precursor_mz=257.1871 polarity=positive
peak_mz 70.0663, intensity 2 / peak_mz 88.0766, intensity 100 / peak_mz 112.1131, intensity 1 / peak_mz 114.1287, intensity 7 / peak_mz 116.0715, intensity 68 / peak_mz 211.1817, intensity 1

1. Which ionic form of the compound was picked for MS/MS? [M+H]+
2. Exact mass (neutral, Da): 256.1787
3. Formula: C13H24N2O3
4. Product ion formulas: 116.0715 C5H10NO2+, 114.1287 C7H16N+, 88.0766 C4H10NO+
5. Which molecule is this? 2-{[2-(2,6-dimethylpiperidin-1-yl)-2-oxoethyl](methyl)amino}propanoic acid
6. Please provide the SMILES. CC(C(=O)O)N(C)CC(=O)N1C(C)CCCC1C
7. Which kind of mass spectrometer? Bruker timsTOF Pro 2
8. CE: 40 eV
9. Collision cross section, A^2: 162.6
